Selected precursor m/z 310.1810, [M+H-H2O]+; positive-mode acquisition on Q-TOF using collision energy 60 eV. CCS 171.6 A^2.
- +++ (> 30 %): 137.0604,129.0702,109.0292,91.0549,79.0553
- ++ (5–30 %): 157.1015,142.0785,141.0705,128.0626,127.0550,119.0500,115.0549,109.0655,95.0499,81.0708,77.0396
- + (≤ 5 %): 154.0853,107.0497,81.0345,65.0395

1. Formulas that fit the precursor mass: C17H26FNO4 (-0.9 ppm), C12H27ClFN5O2 (+1.7 ppm), C20H25NO3 (+2.6 ppm), C14H30ClNO5 (+9.3 ppm), C13H30NO6P (+9.8 ppm); 27 CHNOPSFCl formulas within 10 ppm
2. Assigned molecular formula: C20H25NO3
3. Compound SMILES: CC(C)c1ccoc1C(=O)NCC1(O)C2C3CC4C5C3CC2C5C41
